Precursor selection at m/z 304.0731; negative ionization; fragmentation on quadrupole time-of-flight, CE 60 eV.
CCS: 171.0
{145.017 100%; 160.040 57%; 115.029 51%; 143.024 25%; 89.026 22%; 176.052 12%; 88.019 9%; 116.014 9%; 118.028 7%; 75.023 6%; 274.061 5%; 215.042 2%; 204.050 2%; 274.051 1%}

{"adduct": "[M-H]-", "candidate_formulas": "C17H11N3O3 (+1.1 ppm), C16H16ClNO3 (-4.9 ppm), C12H11F4N3O2 (+5.4 ppm), C8H18Cl2FN5O2 (-5.8 ppm), C9H22Cl2N3O2P (-7.5 ppm); 57 CHNOPSFCl formulas within 10 ppm", "formula": "C17H11N3O3", "fragments": "160.040 C9H6NO2-, 145.017 C8H3NO2-, 115.029 C7H3N2-", "smiles": "CN1C(=O)c2ccc(C(=O)Nc3ccc(C#N)cc3)cc2C1=O"}
